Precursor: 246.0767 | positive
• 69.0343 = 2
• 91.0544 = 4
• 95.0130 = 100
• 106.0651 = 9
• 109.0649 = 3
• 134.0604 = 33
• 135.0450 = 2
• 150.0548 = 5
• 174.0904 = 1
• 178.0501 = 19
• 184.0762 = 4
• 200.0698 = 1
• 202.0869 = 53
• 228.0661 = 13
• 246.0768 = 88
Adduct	[M+H]+
Candidate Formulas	C13H11NO4 (+2.5 ppm), C7H13F2NO6 (-6.8 ppm), C8H11F4NO3 (+7.8 ppm); 16 CHNOPSFCl formulas within 10 ppm
Formula	C13H11NO4
Fragments	228.0661 C13H10NO3+; 202.0869 C12H12NO2+; 178.0501 C9H8NO3+; 150.0548 C8H8NO2+; 134.0604 C8H8NO+; 106.0651 C7H8N+; 95.0130 C5H3O2+; 91.0544 C7H7+
Groups	carboxylic acid, amide, benzene ring, furan
Smiles	Cc1cc(NC(=O)c2ccoc2)ccc1C(=O)O
Instrument	Bruker timsTOF Pro 2
Collision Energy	20 eV
Ccs	156.4
